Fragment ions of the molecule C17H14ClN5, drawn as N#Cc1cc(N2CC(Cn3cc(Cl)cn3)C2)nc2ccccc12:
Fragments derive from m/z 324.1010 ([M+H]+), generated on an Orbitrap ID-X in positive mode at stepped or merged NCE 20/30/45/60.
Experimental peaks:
115.0056 8
153.0447 5
155.0369 11
171.0553 27
182.0713 100
207.0792 5
222.1026 55
324.1009 90
